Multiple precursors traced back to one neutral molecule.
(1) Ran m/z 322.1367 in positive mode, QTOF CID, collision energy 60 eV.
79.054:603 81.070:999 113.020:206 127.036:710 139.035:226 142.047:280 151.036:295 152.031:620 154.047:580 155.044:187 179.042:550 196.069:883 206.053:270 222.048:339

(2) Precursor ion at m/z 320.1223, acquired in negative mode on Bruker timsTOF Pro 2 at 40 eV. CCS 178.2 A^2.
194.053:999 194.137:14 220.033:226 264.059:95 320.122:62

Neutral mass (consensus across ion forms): 321.1294 from 322.1367 as [M+H]+; 321.1296 from 320.1223 as [M-H]-
FORMULA: C16H17F2N3O2
FRAGMENTS: from the [M+H]+ precursor, 222.048 C10H6F2N3O+, 196.069 C9H8F2N3+, 179.042 C9H5F2N2+, 81.070 C6H9+, 79.054 C6H7+
SMILES: CC1(C)CCC(C(=O)Nc2cc(-c3cccc(F)c3F)n[nH]2)O1
NAME: N-[3-(2,3-difluorophenyl)-1H-pyrazol-5-yl]-5,5-dimethyloxolane-2-carboxamide
